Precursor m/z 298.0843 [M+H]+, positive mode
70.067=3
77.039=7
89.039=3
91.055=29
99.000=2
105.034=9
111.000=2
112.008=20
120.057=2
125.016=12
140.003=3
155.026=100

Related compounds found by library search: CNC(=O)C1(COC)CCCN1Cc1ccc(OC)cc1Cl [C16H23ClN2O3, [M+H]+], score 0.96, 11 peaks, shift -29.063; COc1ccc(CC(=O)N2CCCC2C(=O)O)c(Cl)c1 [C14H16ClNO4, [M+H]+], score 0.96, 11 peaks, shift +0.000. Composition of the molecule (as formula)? C14H16ClNO4. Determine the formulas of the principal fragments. 155.026 C8H8ClO+, 125.016 C7H6Cl+, 112.008 C6H5Cl+, 105.034 C7H5O+, 91.055 C7H7+. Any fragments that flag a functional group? 125.016 = chlorobenzyl; 91.055 = benzyl/tropylium; 77.039 = phenyl. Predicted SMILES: COc1ccc(CC(=O)NC2(C(=O)O)CCC2)c(Cl)c1. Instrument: Bruker timsTOF Pro 2. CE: 60 eV. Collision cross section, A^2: 162.3.
